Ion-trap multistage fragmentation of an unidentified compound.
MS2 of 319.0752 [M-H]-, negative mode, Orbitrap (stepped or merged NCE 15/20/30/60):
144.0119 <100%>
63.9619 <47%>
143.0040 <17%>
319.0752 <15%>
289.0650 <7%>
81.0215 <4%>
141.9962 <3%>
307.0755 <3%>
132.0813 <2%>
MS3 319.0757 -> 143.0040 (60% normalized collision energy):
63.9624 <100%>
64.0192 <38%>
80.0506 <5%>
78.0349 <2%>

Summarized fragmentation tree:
C15H15N2O4S- -(C10H10NO2)-> C5H5NO2S-
formula: C15H16N2O4S
smiles: Cn1cc(S(=O)(=O)N2CCCc3ccccc32)cc1C(=O)O
